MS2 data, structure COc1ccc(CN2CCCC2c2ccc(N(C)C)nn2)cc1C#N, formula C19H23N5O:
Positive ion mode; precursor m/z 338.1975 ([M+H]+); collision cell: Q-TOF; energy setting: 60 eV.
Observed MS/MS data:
Ion m/z   Abund     Annotation
-----------------------------
77.038    13        C6H5+
81.045    7         C4H5N2+
82.065    5         C5H8N+
91.055    94        C7H7+
94.066    9
103.042   5         C7H5N+
117.058   7         C8H7N+
118.065   10        C8H8N+
119.049   20        C8H7O+
119.063   5
120.081   7         C8H10N+
121.088   4         C8H11N+
124.087   15        C6H10N3+
146.061   100       C9H8NO+
148.088   5         C8H10N3+
164.119   15        C9H14N3+
CCS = 175.1
